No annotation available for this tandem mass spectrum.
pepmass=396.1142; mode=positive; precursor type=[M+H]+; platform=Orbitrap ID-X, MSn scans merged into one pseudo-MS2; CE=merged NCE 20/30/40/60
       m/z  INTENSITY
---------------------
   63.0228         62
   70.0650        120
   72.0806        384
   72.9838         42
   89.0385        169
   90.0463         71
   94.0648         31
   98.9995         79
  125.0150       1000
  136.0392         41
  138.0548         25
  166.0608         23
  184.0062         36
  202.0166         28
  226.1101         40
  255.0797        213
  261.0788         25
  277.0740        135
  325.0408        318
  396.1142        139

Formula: C18H22ClN3O3S
Smiles: Cc1[nH]c(C(=O)NCc2ccccc2Cl)c(C)c1S(=O)(=O)N1CCCC1
Name: N-[(2-CHLOROPHENYL)METHYL]-3,5-DIMETHYL-4-(PYRROLIDINE-1-SULFONYL)-1H-PYRROLE-2-CARBOXAMIDE
